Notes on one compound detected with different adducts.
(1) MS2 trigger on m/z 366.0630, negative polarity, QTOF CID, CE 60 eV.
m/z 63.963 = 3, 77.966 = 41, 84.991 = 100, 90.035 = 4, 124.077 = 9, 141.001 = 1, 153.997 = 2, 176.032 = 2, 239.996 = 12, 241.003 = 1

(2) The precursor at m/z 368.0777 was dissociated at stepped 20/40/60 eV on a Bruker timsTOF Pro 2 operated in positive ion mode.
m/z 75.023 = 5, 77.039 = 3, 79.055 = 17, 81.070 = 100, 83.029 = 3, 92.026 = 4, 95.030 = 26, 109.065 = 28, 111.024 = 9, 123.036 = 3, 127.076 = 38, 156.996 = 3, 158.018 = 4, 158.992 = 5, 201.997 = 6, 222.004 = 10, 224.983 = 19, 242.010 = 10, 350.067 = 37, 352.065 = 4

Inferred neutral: 367.0703 from 366.0630 as [M-H]-, 367.0704 from 368.0777 as [M+H]+
- Which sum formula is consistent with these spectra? C14H16F3NO5S
- Major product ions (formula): from the [M-H]- precursor, 239.996 C7H5F3NO3S-; 124.077 C7H10NO-; 84.991 CF3O-; 77.966 NO2S-; 63.963 O2S-
- SMILES: O=C(O)C1CCC(NS(=O)(=O)c2ccccc2OC(F)(F)F)CC1
